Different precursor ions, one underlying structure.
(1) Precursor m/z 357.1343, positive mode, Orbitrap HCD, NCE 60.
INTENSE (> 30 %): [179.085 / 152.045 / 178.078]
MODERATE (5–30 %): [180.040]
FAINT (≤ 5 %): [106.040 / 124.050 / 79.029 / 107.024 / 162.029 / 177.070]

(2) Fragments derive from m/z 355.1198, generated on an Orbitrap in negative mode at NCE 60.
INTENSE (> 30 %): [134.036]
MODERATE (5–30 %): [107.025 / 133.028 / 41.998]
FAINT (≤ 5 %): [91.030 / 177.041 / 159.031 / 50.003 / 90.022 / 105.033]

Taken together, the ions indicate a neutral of 356.1270 from 357.1343 as [M+H]+; 356.1271 from 355.1198 as [M-H]-.
FORMULA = C21H16N4O2
FRAGMENTS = from the [M-H]- precursor, 177.041 C7H5N4O2-; 134.036 C6H4N3O-; 133.028 C6H3N3O-; 41.998 CNO-
SMILES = O=C(c1ccc2[nH]c(=O)[nH]c2n1)N1Cc2ccccc2-c2ccccc2C1
